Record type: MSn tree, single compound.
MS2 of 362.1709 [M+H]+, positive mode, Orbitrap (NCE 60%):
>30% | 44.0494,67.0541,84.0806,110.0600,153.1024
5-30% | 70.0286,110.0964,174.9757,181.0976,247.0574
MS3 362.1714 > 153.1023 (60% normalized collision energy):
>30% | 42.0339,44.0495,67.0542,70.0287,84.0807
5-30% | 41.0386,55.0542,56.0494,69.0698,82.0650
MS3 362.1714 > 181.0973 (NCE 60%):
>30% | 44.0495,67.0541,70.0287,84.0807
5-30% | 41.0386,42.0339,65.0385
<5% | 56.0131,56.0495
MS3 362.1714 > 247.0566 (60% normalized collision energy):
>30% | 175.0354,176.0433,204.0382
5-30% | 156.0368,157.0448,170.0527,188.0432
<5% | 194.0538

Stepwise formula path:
C18H24N3O5+ -(C10H11NO4)-> C8H13N2O+
C18H24N3O5+ -(C9H11NO3)-> C9H13N2O2+
FORMULA	C18H23N3O5
SMILES	COc1ccc(NC(=O)C(C)N2C(=O)NC3(CCCC3)C2=O)cc1OC
